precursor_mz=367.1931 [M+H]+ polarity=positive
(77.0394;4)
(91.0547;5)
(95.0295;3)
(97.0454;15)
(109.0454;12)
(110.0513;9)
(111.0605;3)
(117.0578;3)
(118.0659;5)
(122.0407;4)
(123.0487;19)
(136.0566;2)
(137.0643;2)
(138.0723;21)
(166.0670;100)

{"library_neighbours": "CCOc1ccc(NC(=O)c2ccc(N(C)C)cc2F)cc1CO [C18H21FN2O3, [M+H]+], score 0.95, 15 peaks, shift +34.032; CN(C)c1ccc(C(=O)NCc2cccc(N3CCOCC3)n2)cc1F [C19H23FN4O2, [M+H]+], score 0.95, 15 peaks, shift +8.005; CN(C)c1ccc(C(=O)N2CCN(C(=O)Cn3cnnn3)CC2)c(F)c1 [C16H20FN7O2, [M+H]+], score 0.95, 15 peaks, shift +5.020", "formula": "C21H23FN4O", "fragments": "166.0670 C9H9FNO+; 138.0723 C8H9FN+; 123.0487 C7H6FN+", "smiles": "Cc1ccc(C)c(-n2ncc(NC(=O)c3ccc(N(C)C)cc3F)c2C)c1", "instrument": "Bruker timsTOF Pro 2", "collision_energy": "60 eV", "ccs": "196.5"}
